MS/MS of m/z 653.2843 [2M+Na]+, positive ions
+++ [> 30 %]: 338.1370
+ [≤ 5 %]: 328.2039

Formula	C18H21NO4
Fragments	338.1370 C18H21NNaO4+
Rdbe	9
Instrument	Bruker timsTOF Pro 2
Collision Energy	stepped 20/40/60 eV
Ccs	247.6
